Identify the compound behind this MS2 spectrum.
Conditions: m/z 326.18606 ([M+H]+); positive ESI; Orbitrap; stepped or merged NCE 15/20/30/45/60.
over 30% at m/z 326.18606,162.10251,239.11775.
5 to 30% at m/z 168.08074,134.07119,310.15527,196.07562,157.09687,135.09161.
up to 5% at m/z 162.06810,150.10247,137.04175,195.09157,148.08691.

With [M+H]+ as the ion type, we get M = 326.18606 - 1.0073 = 325.1788.
Within 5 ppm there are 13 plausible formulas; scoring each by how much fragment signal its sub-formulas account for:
C19H23N3O2 -0.7 ppm, 96%
C14H24ClN7 +1.9 ppm, 75%
C12H23N9S -2.9 ppm, 60%
C12H20FN9O +4.0 ppm, 76%
Best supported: C19H23N3O2, mass error -0.7 ppm, RDBE 10.
Explained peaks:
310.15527 C18H20N3O2+, loss of CH4
162.10251 C9H12N3+, loss of C10H12O2
162.06810 C10H10O2+, loss of C9H14N3
135.09161 C8H11N2+, loss of C11H13NO2
134.07119 C7H8N3+, loss of C12H16O2
For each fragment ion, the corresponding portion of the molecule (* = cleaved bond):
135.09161 *c1ncnc2c1CCCC2
Assigned: 4-(6,7-dimethoxy-1,2,3,4-tetrahydroisoquinolin-2-yl)-5,6,7,8-tetrahydroquinazoline / C19H23N3O2 / COc1cc2c(cc1OC)CN(c1ncnc3c1CCCC3)CC2
